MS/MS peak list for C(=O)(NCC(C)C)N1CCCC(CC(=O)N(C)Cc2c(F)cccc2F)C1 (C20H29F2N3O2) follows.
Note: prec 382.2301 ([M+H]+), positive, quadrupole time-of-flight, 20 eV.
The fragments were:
mz,intensity,formula
126.0917,24,C7H12NO+
158.0781,20,C8H10F2N+
283.1626,100,C15H21F2N2O+
309.1416,32,C16H19F2N2O2+
382.2313,95,C20H30F2N3O2+
CCS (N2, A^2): 192.6
